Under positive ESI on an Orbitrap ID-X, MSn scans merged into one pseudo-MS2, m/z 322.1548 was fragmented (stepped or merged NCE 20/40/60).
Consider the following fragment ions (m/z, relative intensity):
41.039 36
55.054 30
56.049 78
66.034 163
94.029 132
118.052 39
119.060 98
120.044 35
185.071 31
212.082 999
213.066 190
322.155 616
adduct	[M+H]+
neutral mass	321.1477
precursor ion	C19H20N3O2+
fragments	212.082 C12H10N3O+; 66.034 C4H4N+; 56.049 C3H6N+
formula	C19H19N3O2
groups	amide, benzene ring, pyridine
smiles	C(=O)(Nc1ccc(-c2nc3ncccc3o2)cc1)C1CCCCC1
